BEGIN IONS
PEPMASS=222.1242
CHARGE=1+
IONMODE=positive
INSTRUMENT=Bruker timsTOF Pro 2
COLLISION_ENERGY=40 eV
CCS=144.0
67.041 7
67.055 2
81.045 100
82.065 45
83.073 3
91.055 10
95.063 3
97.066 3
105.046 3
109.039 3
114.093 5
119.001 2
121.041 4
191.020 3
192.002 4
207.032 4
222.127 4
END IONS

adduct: [M+H-CH3OH]+
neutral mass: 253.1426
fragments: 114.093 C6H12NO+, 91.055 C7H7+, 82.065 C5H8N+, 81.045 C4H5N2+, 67.041 C4H5N+
formula: C12H19N3O3
smiles: COCC1CC(OC)CN1C(=O)Cc1ccn[nH]1
